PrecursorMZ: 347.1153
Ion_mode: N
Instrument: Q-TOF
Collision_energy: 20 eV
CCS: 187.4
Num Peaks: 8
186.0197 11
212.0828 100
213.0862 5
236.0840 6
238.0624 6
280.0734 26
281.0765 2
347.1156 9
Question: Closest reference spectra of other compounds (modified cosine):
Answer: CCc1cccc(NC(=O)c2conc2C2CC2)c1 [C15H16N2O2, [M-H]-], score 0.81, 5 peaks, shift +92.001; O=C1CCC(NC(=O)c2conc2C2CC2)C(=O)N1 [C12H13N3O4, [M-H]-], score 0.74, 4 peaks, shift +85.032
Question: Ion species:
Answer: [M-H]-
Question: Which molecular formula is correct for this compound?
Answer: C19H16N4O3
Question: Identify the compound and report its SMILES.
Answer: O=C(Nc1ccncc1)c1cccc(NC(=O)c2conc2C2CC2)c1
Question: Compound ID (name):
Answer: 3-cyclopropyl-N-{3-[(pyridin-4-yl)carbamoyl]phenyl}-1,2-oxazole-4-carboxamide
